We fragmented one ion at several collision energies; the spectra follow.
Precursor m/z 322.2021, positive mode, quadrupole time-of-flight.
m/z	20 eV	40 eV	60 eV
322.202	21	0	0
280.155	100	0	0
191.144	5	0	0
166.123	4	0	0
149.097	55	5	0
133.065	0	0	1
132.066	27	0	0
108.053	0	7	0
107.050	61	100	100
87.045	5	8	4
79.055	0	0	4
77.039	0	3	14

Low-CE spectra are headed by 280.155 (C15H22NO4+); high-CE spectra are headed by 107.050 (C7H7O+).
Question: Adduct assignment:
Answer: [M+H]+
Question: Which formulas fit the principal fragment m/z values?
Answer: 280.155 C15H22NO4+, 149.097 C10H13O+, 132.066 C5H10NO3+, 107.050 C7H7O+, 77.039 C6H5+
Question: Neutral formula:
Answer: C18H27NO4
Question: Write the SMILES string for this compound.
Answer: CC(CCc1ccc(OC(C)C)cc1)NC(=O)C1COCCO1
